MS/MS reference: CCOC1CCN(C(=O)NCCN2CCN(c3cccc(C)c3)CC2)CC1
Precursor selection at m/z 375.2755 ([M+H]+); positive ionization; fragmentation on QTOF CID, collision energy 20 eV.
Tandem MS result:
mz	rel_int	label
375.2760	0.67	C21H35N4O2+
246.1608	1.00	C14H20N3O+
199.1449	0.18	C10H19N2O2+
130.1235	0.24	C7H16NO+
Collision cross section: 205.6
